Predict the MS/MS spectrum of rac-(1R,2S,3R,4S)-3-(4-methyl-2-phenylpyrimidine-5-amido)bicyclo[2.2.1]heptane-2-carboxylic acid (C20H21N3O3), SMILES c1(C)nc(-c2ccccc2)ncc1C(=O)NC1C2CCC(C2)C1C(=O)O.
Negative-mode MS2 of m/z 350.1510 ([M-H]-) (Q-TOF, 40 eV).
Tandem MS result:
s (> 30 %): 169.077, 212.083, 350.150
m (5–30 %): 137.061
w (≤ 5 %): 109.029
